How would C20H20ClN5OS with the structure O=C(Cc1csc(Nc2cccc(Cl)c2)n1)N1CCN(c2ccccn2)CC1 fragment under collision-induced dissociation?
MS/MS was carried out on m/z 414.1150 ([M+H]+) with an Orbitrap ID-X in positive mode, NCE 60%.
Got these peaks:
M/Z: 251.0039 223.0091 188.0401 164.1181 121.0759 114.0007 98.9898 70.9949
Height: 758 1000 345 170 835 279 247 67
